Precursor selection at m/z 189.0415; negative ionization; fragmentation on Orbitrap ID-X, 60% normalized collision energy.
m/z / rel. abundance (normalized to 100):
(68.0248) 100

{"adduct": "[M-H]-", "neutral_mass": "190.0491", "precursor_ion": "C8H5N4O2-", "fragments": "68.0248 C2H2N3-", "formula": "C8H6N4O2", "rdbe": "8", "groups": "carboxylic acid; pyridine", "smiles": "O=C(O)c1ccnc(-n2cncn2)c1"}
